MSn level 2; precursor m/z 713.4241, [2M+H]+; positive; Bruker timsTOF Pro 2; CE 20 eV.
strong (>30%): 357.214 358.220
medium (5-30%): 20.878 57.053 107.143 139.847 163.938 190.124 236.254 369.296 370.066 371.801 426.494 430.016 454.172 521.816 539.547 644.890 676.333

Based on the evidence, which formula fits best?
C21H28N2O3
Fragmentation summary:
190.124 C12H16NO+
Enter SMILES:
C1CN(C(=O)C2CCC(C(=O)O)NC2)CCC12CCc1ccccc1C2
Which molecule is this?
(2S,5S)-5-({3,4-dihydro-1H-spiro[naphthalene-2,4'-piperidin]-1'-yl}carbonyl)piperidine-2-carboxylic acid
